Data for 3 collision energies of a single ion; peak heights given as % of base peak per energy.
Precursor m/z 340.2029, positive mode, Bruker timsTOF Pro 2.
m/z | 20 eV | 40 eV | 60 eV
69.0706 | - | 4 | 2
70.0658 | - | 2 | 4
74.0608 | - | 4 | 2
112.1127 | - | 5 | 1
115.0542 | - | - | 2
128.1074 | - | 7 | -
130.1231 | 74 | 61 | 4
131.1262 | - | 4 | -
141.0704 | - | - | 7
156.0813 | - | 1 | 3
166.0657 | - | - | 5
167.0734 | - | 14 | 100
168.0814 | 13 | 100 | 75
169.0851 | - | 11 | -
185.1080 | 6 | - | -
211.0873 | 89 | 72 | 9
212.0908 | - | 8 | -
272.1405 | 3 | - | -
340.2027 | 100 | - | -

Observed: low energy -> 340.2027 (C20H26N3O2+) base peak; high energy -> 167.0734 (C12H9N+) base peak.
Question: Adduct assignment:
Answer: [M+H]+
Question: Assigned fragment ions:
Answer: 211.0873 C13H11N2O+, 168.0814 C12H10N+, 167.0734 C12H9N+, 130.1231 C7H16NO+
Question: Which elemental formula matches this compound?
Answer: C20H25N3O2
Question: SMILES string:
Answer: CCC1(C)CN(C(=O)NCc2cccc(-c3ccccn3)c2)CCO1
